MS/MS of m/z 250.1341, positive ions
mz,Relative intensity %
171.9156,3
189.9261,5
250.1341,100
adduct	[M+H]+
formula	C16H15N3
instrument	Orbitrap ID-X
collision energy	20% (normalized)
